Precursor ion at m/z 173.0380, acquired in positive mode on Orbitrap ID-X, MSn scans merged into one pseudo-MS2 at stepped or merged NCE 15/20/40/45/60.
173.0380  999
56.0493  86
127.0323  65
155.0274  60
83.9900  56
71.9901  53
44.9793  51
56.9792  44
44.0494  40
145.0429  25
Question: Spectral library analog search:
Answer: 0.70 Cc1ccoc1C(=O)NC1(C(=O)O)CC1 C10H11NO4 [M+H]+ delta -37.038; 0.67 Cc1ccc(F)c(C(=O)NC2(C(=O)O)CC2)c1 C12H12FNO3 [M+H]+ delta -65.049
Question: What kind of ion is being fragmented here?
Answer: [M+H]+
Question: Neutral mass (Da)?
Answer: 172.0306
Question: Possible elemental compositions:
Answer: C6H8N2O2S (+0.4 ppm), C5H10ClFO3 (+2.8 ppm), C4H10FO4P (+3.8 ppm); 4 CHNOPSFCl formulas within 5 ppm
Question: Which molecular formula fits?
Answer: C6H8N2O2S
Question: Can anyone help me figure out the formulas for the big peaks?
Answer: 155.0274 C6H7N2OS+; 127.0323 C5H7N2S+; 83.9900 C3H2NS+
Question: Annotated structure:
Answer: CCNc1nc(C(=O)O)cs1
